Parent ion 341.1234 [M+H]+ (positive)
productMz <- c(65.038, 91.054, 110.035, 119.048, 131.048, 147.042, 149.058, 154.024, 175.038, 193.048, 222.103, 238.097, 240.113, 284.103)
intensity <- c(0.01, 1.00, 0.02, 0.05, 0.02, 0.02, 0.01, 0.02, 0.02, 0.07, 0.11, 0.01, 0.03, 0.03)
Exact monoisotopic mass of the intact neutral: 340.1172
Candidate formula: C17H16N4O4
Sum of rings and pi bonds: 12
Structure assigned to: Enarodustat
Elucidated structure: O=C(O)CNC(=O)c1c(=O)cc(CCc2ccccc2)n2[nH]cnc12
Which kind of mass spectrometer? Orbitrap ID-X
Which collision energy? 60% (normalized)
